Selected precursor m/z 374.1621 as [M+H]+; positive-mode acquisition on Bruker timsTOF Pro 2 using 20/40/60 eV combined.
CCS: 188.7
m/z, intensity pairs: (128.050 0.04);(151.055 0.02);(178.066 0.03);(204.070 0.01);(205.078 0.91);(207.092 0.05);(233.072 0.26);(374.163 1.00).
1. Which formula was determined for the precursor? C21H20N5O2+
2. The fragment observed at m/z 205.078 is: C14H9N2+
3. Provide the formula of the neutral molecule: C21H19N5O2
4. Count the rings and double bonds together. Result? 15
5. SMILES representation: O=C(c1cc(-c2cccnc2)nc2ccccc12)N1CCN2C(=O)NCC2C1
